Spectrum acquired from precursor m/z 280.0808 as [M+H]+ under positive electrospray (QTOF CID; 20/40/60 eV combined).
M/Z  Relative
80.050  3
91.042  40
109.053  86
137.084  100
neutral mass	279.0729
precursor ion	C14H15FNO2S+
fragments	91.042 C6H5N+, 80.050 C5H6N+
formula	C14H14FNO2S
rdbe	8
groups	benzene ring, pyridine, aryl fluoride
smiles	CCOc1cccc(CS(=O)c2cccc(F)c2)n1
